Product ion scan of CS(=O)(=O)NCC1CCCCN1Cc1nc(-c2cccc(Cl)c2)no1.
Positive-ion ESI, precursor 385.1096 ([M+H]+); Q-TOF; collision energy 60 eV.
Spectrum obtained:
79.0547(0.18)
81.0701(0.25)
82.0655(0.16)
84.0811(1.00)
96.0811(0.23)
98.0966(0.30)
108.0117(0.15)
110.0967(0.20)
122.0275(0.13)
125.1081(0.16)
127.1239(0.17)
205.1013(0.36)
Collision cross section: 190.5
